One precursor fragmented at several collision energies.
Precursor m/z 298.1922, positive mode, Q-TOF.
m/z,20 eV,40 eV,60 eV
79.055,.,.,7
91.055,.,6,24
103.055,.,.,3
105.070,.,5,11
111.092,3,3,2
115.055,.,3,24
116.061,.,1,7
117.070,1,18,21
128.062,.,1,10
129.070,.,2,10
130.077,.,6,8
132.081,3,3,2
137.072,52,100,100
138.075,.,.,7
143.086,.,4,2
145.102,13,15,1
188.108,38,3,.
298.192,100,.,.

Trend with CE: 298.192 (C18H24N3O+) dominant early, 137.072 (C7H9N2O+) dominant late.
- Which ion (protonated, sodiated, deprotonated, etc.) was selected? [M+H]+
- Major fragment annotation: 188.108 C12H14NO+; 145.102 C11H13+; 137.072 C7H9N2O+; 129.070 C10H9+; 117.070 C9H9+; 115.055 C9H7+; 105.070 C8H9+; 91.055 C7H7+
- Proposed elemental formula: C18H23N3O
- Putative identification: 1-ethyl-2-(1,3,5-trimethyl-1H-pyrazole-4-carbonyl)-1,2,3,4-tetrahydroisoquinoline
- Structure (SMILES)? CCC1c2ccccc2CCN1C(=O)c1c(C)nn(C)c1C
